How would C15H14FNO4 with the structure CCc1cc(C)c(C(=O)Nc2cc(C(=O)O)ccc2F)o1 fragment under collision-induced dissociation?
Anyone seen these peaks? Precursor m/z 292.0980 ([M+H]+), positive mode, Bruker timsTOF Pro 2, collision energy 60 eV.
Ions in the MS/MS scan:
77.0391	9
78.0334	3
79.0547	22
81.0704	14
94.0421	16
99.0241	6
106.0288	9
108.0249	6
122.0368	20
137.0602	100
154.0304	5
